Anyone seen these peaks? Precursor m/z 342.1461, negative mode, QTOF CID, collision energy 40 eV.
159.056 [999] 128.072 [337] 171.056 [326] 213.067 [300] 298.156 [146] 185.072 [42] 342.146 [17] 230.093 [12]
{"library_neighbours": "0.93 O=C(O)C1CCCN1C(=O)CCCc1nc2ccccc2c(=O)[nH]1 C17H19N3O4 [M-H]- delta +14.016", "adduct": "[M-H]-", "formula": "C18H21N3O4", "fragments": "298.156 C17H20N3O2-, 213.067 C12H9N2O2-, 185.072 C11H9N2O-, 171.056 C10H7N2O-, 159.056 C9H7N2O-, 128.072 C6H10NO2-", "rdbe": "10", "smiles": "OC(=O)C1CCCN(C(=O)CCCc2nc3ccccc3c(=O)[nH]2)C1", "name": "1-[4-(4-oxo-3,4-dihydroquinazolin-2-yl)butanoyl]piperidine-3-carboxylic acid"}
